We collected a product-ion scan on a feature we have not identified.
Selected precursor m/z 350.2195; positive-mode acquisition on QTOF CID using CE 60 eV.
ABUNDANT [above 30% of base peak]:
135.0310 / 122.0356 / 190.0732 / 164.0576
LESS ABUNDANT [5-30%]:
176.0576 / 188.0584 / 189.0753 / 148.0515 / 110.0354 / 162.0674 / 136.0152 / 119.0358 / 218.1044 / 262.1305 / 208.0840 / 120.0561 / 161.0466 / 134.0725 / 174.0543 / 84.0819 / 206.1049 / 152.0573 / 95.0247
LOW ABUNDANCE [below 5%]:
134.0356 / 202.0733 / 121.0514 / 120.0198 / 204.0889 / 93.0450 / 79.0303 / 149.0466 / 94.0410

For [M+H]+ the neutral molecule weighs 350.2195 - 1.0073 = 349.2122.
10 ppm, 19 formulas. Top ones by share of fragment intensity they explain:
C14H28FN5O4 -0.9 ppm, 76%
C15H32N3O4P -2.3 ppm, 81%
C17H27N5O3 +2.4 ppm, 94%
C14H29ClFN7 -10.0 ppm, 85%
No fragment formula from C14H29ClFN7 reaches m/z 262.1305, yet C17H27N5O3 explains it as C12H16N5O2+.
Going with C17H27N5O3 here - most fragments fit it, +2.4 ppm off, RDBE 7.
Peak-by-peak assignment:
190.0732 C8H8N5O+, loss of C9H20O2
188.0584 C8H6N5O+, loss of C9H22O2
176.0576 C7H6N5O+, loss of C10H22O2
164.0576 C6H6N5O+, loss of C11H22O2
135.0310 C5H3N4O+, loss of C12H25NO2
The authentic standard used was 1-tert-butyl-6-[6-(methoxymethyl)-2,2-dimethylmorpholin-4-yl]-1H,4H,5H-pyrazolo[3,4-d]pyrimidin-4-one, C17H27N5O3, SMILES COCC1CN(c2nc3c(cnn3C(C)(C)C)c(=O)[nH]2)CC(C)(C)O1.
